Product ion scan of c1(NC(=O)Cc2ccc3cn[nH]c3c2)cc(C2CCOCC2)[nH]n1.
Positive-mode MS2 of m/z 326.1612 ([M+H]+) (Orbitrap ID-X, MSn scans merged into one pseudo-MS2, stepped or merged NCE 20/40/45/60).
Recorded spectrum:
MAJOR (above 30% of base peak) at m/z 326.1609 [C17H20N5O2+] 131.0603 [C8H7N2+].
MODERATE (5-30%) at m/z 308.1506 [C17H18N5O+] 168.1131 [C8H14N3O+] 150.1026 [C8H12N3+] 138.1025 [C7H12N3+] 105.0447 [C6H5N2+] 104.0494 [C7H6N+] 103.0541 95.0491 77.0385 [C6H5+] 51.0229 [C4H3+].
